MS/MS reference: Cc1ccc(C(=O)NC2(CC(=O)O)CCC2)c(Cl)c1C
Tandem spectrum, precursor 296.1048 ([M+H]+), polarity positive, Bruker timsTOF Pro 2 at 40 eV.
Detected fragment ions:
#peak_mz	I	Annotation
77.040	2	C6H5+
103.055	8	C8H7+
139.032	22	C8H8Cl+
167.026	100	C9H8ClO+
184.053	2	C9H11ClNO+
Ion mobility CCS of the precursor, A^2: 165.7
